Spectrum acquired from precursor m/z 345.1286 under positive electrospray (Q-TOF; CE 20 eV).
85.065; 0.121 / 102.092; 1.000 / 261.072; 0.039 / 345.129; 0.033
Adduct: [M+H]+
Candidate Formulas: C15H21FN2O4S (+2.1 ppm), C18H20F4S (-2.5 ppm), C11H26ClN4O2PS (+3.1 ppm), C14H26ClFO4S (-3.2 ppm), C14H23ClF2O5 (+3.2 ppm); 83 CHNOPSFCl formulas within 10 ppm
Formula: C15H21FN2O4S
Smiles: CC(NC(=O)NC1CCOCC1)c1ccc(S(C)(=O)=O)c(F)c1
Name: 1-[1-(3-fluoro-4-methanesulfonylphenyl)ethyl]-3-(oxan-4-yl)urea
